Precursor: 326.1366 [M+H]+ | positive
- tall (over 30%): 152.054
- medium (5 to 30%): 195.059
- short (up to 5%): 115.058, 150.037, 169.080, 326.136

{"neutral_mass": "325.1283", "candidate_formulas": "C12H24FN3O2S2 (-0.2 ppm), C15H23N3OS2 (+3.3 ppm), C11H23N3O6S (-4.4 ppm), C14H25ClFNO2S (+4.5 ppm), C13H14F3N7 (+9.4 ppm); 48 CHNOPSFCl formulas within 10 ppm", "formula": "C15H23N3OS2", "fragments": "195.059 C9H11N2OS+, 169.080 C8H13N2S+, 152.054 C8H10NS+", "smiles": "CSC1(CNC(=O)NC(c2ncc(C)s2)C2CC2)CCC1", "name": "1-[cyclopropyl(5-methyl-1,3-thiazol-2-yl)methyl]-3-{[1-(methylsulfanyl)cyclobutyl]methyl}urea", "instrument": "Bruker timsTOF Pro 2", "collision_energy": "20 eV", "ccs": "180.7"}
